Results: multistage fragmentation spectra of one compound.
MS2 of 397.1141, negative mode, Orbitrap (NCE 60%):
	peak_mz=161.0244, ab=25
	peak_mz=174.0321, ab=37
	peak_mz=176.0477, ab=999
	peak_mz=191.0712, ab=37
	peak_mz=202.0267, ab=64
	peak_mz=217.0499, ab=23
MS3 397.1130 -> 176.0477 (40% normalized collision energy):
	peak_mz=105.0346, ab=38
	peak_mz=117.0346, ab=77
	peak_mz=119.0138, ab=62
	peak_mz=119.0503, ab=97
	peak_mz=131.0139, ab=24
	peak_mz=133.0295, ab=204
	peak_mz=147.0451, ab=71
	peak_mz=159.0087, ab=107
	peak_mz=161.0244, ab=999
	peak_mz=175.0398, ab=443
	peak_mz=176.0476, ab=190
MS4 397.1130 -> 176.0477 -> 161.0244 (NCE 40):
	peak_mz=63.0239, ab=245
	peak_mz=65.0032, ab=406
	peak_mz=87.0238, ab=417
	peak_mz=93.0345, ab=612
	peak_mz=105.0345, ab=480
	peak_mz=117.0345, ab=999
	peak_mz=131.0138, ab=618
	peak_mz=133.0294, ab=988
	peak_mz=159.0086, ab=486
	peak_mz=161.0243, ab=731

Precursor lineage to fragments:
C18H21O10- -(C8H13O7)-> C10H8O3- -(CH3)-> C9H5O3-
{"adduct": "[M-H]-", "formula": "C18H22O10", "class": "Organooxygen compounds / Carbohydrates and carbohydrate conjugates", "name": "5-Benzofuranpropanoic acid, 4-(beta-D-glucopyranosyloxy)-6-methoxy-", "smiles": "COc1cc2occc2c(OC2OC(CO)C(O)C(O)C2O)c1CCC(=O)O"}
